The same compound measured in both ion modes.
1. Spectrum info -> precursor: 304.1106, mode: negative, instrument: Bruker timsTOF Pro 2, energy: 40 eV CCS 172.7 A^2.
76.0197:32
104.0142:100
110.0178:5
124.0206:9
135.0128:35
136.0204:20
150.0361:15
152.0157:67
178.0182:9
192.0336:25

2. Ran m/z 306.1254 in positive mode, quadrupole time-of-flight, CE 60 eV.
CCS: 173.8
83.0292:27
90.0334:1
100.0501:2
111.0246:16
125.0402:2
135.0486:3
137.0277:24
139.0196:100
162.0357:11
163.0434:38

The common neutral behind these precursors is 305.1179 from 304.1106 as [M-H]-, 305.1181 from 306.1254 as [M+H]+.
Which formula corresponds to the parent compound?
C15H16FN3O3
Major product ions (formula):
from the [M+H]+ precursor, 162.0357 C9H5FNO+, 111.0246 C6H4FO+, 83.0292 C5H4F+
Proposed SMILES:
c1(F)cc(O)ccc1-c1nc(CC(=O)NC2CCCC2)no1
